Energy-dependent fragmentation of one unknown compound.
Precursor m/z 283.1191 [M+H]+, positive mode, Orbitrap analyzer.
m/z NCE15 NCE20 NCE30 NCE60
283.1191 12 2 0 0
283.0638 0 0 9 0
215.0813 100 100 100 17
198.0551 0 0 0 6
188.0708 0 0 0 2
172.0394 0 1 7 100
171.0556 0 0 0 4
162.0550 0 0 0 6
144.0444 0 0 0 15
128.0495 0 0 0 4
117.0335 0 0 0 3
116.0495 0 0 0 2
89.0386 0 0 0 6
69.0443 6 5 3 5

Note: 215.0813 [C12H11N2O2+] is the top peak at low CE, replaced by 172.0394 [C10H6NO2+] once the energy is high.
Formula	C15H14N4O2
Smiles	O=C(NCCn1ccnc1)c1c[nH]c(=O)c2ccccc12
Name	EiM08-40244
